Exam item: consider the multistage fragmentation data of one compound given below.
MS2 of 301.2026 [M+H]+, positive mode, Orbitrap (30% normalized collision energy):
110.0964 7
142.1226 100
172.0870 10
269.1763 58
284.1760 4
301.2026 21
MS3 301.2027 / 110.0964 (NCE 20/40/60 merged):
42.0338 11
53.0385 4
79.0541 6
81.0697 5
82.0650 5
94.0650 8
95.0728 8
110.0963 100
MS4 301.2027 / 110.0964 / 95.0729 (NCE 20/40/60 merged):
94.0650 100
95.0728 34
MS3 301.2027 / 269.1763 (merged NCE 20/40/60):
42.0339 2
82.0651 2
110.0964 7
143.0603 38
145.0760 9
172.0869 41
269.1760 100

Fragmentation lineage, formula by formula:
C17H25N4O+, minus C10H13N3O gives C7H12N+, minus CH3 gives C6H9N+
C17H25N4O+, minus CH4O gives C16H21N4+
What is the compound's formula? C17H24N4O. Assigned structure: COCC1(CNc2nc3ccccc3nc2C)CCNCC1.
